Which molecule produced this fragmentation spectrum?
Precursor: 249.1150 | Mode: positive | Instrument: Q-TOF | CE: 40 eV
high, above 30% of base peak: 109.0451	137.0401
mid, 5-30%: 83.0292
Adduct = [M+H]+
Formula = C12H13FN4O
Smiles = Cc1ccc(F)cc1C(=O)Nc1nnc(C)n1C
